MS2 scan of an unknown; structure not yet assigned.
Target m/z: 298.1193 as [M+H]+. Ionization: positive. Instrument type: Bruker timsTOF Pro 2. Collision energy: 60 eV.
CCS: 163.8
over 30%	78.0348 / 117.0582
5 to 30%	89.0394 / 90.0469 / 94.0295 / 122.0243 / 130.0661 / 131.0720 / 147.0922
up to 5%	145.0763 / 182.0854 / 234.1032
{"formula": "C16H15N3O3", "smiles": "Cc1ccnc(NC(=O)c2cccc(C(=O)O)n2)c1C1CC1"}
